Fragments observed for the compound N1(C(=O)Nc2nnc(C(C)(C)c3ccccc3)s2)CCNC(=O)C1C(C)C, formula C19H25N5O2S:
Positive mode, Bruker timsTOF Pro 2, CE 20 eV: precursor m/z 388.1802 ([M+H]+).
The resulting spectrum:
388.1809 100
141.1028 36
246.0705 22
115.1240 19
360.1869 18
220.0911 16
169.0981 9
143.1187 4
Collision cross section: 199.4
